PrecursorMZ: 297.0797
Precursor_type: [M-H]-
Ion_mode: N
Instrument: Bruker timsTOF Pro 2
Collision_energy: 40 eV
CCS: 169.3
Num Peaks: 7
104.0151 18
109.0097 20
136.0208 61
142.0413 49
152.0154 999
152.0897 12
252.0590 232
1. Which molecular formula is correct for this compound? C15H11FN4O2
2. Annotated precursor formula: C15H10FN4O2-
3. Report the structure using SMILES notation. O=C(Nc1cc(F)ccc1O)c1cc(-n2cccn2)ccn1
